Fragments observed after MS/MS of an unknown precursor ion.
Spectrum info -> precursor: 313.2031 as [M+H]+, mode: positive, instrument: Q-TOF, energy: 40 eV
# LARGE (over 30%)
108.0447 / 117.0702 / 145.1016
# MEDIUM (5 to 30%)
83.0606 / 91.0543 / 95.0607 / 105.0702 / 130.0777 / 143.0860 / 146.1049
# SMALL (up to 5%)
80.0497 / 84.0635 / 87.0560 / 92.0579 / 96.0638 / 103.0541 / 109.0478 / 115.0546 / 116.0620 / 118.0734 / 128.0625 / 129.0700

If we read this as [M+H]+, the neutral should be 313.2031 - 1.0073 = 312.1958 Da.
Note: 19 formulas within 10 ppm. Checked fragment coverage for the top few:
C15H25FN4O2 -1.1 ppm, 91%
C18H24N4O +2.6 ppm, 91%
C16H29N2O2P -2.7 ppm, 91%
Parsimony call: C18H24N4O (+2.6 ppm, RDBE 9) beats C15H25FN4O2, which covers the fragments equally but needs more heteroatom kinds.
Formulas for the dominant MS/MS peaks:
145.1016 C11H13+, loss of C7H12N4O
117.0702 C9H9+, loss of C9H16N4O
108.0447 C6H6NO+, loss of C12H19N3
95.0607 C5H7N2+, loss of C13H18N2O
83.0606 C4H7N2+, loss of C14H18N2O
Putative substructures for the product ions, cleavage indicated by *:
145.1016 *C1CCCCc2ccccc21
117.0702 *CCCc1ccccc1*
95.0607 *Cc1cnn(C)c1
83.0606 *c1cnn(C)c1
So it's c12ccccc1CCCCC2NC(=O)N(C)Cc1cnn(C)c1, which fits C18H24N4O.
Because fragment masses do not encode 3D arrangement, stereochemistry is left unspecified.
